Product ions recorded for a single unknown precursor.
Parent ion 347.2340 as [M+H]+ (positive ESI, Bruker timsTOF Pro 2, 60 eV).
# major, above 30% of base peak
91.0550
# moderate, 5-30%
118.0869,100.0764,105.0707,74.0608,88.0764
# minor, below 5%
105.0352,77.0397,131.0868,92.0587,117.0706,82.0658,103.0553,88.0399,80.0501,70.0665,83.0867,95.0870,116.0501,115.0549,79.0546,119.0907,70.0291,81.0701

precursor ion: C20H31N2O3+
fragments: 118.0869 C5H12NO2+, 105.0707 C8H9+, 100.0764 C5H10NO+, 91.0550 C7H7+, 74.0608 C3H8NO+
formula: C20H30N2O3
rdbe: 7
groups: alcohol, urea, benzene ring, morpholine
smiles: C1CCCC(CNC(=O)N2CCOC(CO)C2)(c2ccccc2)CC1
name: 2-(hydroxymethyl)-N-[(1-phenylcycloheptyl)methyl]morpholine-4-carboxamide
